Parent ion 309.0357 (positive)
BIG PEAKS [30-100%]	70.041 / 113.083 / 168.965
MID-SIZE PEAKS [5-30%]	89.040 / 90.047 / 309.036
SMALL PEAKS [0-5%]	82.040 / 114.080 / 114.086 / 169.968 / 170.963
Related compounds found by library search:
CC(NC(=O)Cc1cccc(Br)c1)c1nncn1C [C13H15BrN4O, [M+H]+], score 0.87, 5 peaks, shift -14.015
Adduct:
[M+H]+
Give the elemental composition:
C12H13BrN4O
Major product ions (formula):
168.965 C7H6Br+, 113.083 C4H9N4+, 70.041 C2H4N3+
Propose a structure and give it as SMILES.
CN(Cc1nnc[nH]1)C(=O)Cc1cccc(Br)c1
Instrument:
Bruker timsTOF Pro 2
Collision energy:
stepped 20/40/60 eV
Collision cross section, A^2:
162.7
